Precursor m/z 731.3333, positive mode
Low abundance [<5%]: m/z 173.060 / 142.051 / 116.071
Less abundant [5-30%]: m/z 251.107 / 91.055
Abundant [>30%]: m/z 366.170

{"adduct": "[2M+H]+", "formula": "C22H23NO4", "fragments": "366.170 C22H24NO4+, 251.107 C17H15O2+, 116.071 C5H10NO2+, 91.055 C7H7+", "smiles": "O=C(O)C1CCN(C(=O)C2CC2c2ccc(OCc3ccccc3)cc2)C1", "instrument": "Bruker timsTOF Pro 2", "collision_energy": "40 eV", "ccs": "263.4"}
